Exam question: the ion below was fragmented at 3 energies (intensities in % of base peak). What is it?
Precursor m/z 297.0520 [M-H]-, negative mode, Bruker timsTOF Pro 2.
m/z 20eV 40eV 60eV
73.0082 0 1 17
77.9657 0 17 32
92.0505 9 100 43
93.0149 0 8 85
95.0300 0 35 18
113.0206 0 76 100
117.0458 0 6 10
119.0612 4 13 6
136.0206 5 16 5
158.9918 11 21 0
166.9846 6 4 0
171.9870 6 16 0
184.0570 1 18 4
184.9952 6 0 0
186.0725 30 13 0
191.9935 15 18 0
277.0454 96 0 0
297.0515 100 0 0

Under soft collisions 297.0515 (C13H11F2N2O2S-) leads; under hard collisions 113.0206 (C6H3F2-) leads.
1. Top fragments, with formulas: 277.0454 C13H10FN2O2S-, 191.9935 C6H4F2NO2S-, 171.9870 C6H3FNO2S-, 158.9918 C6H4FO2S-, 119.0612 C7H7N2-, 113.0206 C6H3F2-, 95.0300 C6H4F-, 93.0149 C6H2F-
2. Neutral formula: C13H12F2N2O2S
3. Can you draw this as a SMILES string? O=S(=O)(NCCc1cccnc1)c1cccc(F)c1F
